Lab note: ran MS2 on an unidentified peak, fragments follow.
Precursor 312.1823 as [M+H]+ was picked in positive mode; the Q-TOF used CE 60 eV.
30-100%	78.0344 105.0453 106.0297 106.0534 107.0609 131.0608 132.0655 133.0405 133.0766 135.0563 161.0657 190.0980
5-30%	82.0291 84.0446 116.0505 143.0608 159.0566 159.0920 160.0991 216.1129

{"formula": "C17H21N5O", "smiles": "C=CCNC(=O)c1ccc(N2CCC(n3ccnc3)CC2)nc1"}
